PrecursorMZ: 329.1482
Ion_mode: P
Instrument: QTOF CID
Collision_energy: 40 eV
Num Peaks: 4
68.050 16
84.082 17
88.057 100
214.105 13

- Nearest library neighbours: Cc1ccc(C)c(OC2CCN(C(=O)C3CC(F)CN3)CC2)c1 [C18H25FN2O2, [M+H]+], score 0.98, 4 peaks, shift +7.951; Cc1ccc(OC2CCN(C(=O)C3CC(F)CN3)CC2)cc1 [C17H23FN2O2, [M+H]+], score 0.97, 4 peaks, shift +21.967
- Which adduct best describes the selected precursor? [M+H]+
- What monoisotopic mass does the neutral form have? 328.1399
- Molecular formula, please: C16H19F3N2O2
- Which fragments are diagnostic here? 84.082 = tetrahydropyridinium (piperidine type)
- Canonical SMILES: O=C(C1CC(F)CN1)N1CCC(Oc2ccc(F)cc2F)CC1
